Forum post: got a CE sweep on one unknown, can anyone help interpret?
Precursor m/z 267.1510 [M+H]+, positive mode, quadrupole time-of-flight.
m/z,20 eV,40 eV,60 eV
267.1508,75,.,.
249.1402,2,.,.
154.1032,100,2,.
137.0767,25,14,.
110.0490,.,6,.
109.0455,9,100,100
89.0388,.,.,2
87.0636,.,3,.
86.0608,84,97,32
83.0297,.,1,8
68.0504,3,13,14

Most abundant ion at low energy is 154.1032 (C9H13FN+); at high energy it is 109.0455 (C7H6F+).
Fragments	154.1032 C9H13FN+; 137.0767 C9H10F+; 109.0455 C7H6F+; 86.0608 C4H8NO+; 68.0504 C4H6N+
Formula	C14H19FN2O2
Smiles	c1(F)ccccc1CC(C)NC(=O)C1CC(O)CN1
